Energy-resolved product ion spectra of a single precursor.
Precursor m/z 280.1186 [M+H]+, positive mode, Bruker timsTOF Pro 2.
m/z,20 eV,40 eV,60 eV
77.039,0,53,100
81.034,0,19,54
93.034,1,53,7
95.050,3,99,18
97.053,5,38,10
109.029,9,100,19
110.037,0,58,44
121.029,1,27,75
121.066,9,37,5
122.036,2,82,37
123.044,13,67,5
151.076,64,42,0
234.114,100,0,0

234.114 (C13H16NO3+) dominates at low energy and 77.039 (C6H5+) at high energy.
FRAGMENTS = 234.114 C13H16NO3+; 151.076 C9H11O2+; 123.044 C7H7O2+; 122.036 C7H6O2+; 121.066 C8H9O+; 121.029 C7H5O2+; 110.037 C6H6O2+; 109.029 C6H5O2+
FORMULA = C14H17NO5
SMILES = CCOc1ccccc1OCC(=O)NC1(C(=O)O)CC1
NAME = 1-[2-(2-ethoxyphenoxy)acetamido]cyclopropane-1-carboxylic acid
